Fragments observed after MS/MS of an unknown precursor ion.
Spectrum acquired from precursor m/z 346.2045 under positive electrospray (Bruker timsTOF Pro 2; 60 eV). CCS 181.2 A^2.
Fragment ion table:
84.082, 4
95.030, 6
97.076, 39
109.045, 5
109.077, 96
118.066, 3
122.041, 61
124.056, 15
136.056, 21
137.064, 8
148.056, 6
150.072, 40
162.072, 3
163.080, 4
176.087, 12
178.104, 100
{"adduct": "[M+H]+", "formula": "C18H24FN5O", "smiles": "Cc1n[nH]c(C)c1CNC(=O)NC1CCCN(c2ccccc2F)C1"}
